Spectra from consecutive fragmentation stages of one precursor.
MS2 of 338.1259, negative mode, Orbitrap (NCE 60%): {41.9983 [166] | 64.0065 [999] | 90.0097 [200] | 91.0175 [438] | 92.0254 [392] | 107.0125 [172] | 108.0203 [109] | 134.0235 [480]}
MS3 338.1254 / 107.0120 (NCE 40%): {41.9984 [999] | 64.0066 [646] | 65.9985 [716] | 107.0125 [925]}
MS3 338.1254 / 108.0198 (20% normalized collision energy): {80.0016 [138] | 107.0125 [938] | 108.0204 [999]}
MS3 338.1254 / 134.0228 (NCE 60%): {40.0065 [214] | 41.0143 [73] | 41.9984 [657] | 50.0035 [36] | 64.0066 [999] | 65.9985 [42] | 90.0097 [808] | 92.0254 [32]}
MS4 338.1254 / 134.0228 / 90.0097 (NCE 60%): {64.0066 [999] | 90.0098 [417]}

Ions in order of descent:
C17H16N5O3-, minus C12H14NO2 gives C5H2N4O-, minus CH2NO gives C4N3-
Adduct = [M-H]-
Formula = C17H17N5O3
Smiles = CCOc1nccn2c(CNC(=O)c3ccc(C(C)=O)cc3)nnc12
